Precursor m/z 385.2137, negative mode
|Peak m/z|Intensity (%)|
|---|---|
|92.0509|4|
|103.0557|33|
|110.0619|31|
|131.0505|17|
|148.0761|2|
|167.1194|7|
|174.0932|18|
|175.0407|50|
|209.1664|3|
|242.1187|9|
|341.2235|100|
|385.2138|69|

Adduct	[M-H]-
Neutral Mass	386.2206
Candidate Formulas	C22H30N2O4 (+1.1 ppm), C17H36F2N2OS2 (-7.1 ppm), C11H30N8O7 (-7.2 ppm); 58 CHNOPSFCl formulas within 10 ppm
Formula	C22H30N2O4
Smiles	CC1CCCN(C(=O)C2CCN(C(=O)CC(C(=O)O)c3ccccc3)CC2)C1
Instrument	Bruker timsTOF Pro 2
Collision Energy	20/40/60 eV combined
Ccs	196.7
